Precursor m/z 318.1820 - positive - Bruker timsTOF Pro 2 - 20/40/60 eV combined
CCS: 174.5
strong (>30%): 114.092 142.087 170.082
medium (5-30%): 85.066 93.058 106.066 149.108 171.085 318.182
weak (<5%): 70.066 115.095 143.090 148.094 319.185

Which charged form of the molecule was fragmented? [M+H]+. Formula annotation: C17H23N3O3. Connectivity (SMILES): O=C1C(O)CCCCN1CC(=O)N(Cc1ccncc1)C1CC1. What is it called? N-cyclopropyl-2-(3-hydroxy-2-oxoazepan-1-yl)-N-[(pyridin-4-yl)methyl]acetamide.
